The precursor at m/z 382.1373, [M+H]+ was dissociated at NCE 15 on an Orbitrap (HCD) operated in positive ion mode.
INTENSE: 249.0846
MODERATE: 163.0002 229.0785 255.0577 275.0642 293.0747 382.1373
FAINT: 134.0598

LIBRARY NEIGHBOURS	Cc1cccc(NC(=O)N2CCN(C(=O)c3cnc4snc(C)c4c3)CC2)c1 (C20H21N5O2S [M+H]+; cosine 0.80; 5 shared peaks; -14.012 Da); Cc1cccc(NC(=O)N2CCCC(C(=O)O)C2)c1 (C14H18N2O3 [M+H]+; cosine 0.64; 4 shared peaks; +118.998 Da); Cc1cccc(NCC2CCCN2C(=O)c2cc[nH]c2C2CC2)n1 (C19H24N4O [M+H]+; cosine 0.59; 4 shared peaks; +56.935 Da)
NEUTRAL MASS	381.1300
FORMULA	C18H18F3N3O3
PRECURSOR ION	C18H19F3N3O3+
SMILES	c1(C(=O)N2CCN(C(=O)Nc3ccc(C)cc3)CC2)ccoc1C(F)(F)F
